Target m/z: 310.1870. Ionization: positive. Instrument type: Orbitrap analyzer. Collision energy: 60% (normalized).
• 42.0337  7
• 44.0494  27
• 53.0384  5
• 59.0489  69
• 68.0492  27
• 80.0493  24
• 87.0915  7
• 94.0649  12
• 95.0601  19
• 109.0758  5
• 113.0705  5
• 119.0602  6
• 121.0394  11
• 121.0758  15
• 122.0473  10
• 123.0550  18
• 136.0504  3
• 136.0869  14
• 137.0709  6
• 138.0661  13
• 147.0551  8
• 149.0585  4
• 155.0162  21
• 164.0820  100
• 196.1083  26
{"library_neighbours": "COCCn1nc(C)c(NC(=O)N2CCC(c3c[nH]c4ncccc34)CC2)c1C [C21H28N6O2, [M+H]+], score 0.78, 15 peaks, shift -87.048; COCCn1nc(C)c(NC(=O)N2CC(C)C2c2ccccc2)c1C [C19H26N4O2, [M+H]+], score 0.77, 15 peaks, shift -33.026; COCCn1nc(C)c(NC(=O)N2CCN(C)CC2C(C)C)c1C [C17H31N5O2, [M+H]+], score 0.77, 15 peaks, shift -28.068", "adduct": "[M+H]+", "candidate_formulas": "C14H31NO2S2 (+0.3 ppm), C12H25F2N5S (-0.5 ppm), C14H23N5O3 (-1.2 ppm); 7 CHNOPSFCl formulas within 5 ppm", "formula": "C14H23N5O3", "groups": "lactam, methoxy, urea, piperazine, pyrazole", "smiles": "COCCn1nc(C)c(NC(=O)N2CCNC(=O)C2C)c1C"}
